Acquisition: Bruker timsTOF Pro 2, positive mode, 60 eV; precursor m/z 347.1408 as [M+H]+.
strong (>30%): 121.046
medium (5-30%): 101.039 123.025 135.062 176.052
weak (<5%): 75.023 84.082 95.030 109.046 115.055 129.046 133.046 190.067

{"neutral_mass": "346.1329", "formula": "C18H19FN2O4", "smiles": "c1cc(F)ccc1-c1cnc(CCC(=O)N2CCC(C)(C(=O)O)C2)o1"}
